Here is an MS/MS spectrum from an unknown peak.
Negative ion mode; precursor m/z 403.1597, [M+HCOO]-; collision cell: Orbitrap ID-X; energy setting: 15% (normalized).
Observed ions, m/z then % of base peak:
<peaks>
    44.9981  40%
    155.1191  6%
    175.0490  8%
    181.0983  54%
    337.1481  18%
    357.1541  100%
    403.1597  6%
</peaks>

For [M+HCOO]- the neutral molecule weighs 403.1597 - 44.9982 = 358.1615.
Of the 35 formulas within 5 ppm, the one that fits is C16H21F3N4O2 (-0.5 ppm, RDBE 7).
The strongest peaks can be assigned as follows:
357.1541 C16H20F3N4O2-, loss of formic acid from the adduct (CH2O2)
337.1481 C16H19F2N4O2-, loss of CH3FO2
181.0983 C9H13N2O2-, loss of C8H9F3N2O2
175.0490 C7H6F3N2-, loss of C10H16N2O4
155.1191 C8H15N2O-, loss of C9H7F3N2O3
Fragment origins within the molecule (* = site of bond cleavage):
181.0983 *C(=O)NCC1(C(=O)NCC)CCC1
175.0490 *NCc1cnccc1C(F)(F)F
155.1191 *NCC1(C(=O)NCC)CCC1
On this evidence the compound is N-ethyl-1-{[({[4-(trifluoromethyl)pyridin-3-yl]methyl}carbamoyl)amino]methyl}cyclobutane-1-carboxamide (C16H21F3N4O2), SMILES CCNC(=O)C1(CNC(=O)NCc2cnccc2C(F)(F)F)CCC1.
